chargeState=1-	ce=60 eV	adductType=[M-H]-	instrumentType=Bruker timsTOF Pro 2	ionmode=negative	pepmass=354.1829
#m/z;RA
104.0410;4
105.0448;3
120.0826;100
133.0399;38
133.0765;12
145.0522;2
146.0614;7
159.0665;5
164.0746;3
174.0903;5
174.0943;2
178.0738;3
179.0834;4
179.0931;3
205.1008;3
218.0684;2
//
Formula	C20H25N3O3
Precursor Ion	C20H24N3O3-
Name	N-(2,5-dimethylphenyl)-2-{[4-(2-methoxyacetamido)phenyl]amino}propanamide
Smiles	COCC(=O)Nc1ccc(NC(C)C(=O)Nc2cc(C)ccc2C)cc1
